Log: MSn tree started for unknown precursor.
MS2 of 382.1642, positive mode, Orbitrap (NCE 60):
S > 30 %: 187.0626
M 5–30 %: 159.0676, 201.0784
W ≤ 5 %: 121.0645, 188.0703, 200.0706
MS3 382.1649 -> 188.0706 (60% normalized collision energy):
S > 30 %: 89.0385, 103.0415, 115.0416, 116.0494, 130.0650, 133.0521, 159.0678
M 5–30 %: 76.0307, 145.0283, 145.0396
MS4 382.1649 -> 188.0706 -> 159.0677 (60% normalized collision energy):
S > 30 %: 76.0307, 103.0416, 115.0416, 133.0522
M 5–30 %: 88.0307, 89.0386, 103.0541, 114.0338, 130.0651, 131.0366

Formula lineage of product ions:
C22H24NO5+ -(C11H14O3)-> C11H10NO2+ -(CHO)-> C10H9NO+
Adduct: [M+H]+
Formula: C22H23NO5
Smiles: c12cccc(OCC(=O)c3ccc(OC)cc3)c1ccn(CCOCC)c2=O
